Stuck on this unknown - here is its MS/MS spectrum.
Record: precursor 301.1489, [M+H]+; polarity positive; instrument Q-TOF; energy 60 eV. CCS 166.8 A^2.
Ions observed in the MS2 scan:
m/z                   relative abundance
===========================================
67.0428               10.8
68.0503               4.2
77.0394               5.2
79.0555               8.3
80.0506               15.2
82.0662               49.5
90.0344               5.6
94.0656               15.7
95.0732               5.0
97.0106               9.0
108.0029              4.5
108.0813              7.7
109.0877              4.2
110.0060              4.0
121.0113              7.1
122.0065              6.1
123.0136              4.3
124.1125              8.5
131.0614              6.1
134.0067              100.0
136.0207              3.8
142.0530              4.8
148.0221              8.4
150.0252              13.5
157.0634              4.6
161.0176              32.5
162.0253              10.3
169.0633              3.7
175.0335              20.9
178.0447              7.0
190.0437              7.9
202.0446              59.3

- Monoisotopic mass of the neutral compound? 300.1409
- What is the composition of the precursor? C16H21N4S+
- Assign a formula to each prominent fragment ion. 202.0446 C10H8N3S+, 175.0335 C9H7N2S+, 161.0176 C8H5N2S+, 94.0656 C6H8N+, 82.0662 C5H8N+
- Fragment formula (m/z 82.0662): C5H8N+
- From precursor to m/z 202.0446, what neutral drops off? C6H13N
- Identify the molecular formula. C16H20N4S
- How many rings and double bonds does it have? 9
- Functional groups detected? tertiary amine; aniline nitrogen; pyrrolidine; thiophene
- Best-matching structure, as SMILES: CC1CC(Nc2cncc(-c3cccs3)n2)CN1C1CC1
- Compound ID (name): N-(1-cyclopropyl-5-methylpyrrolidin-3-yl)-6-(thiophen-2-yl)pyrazin-2-amine
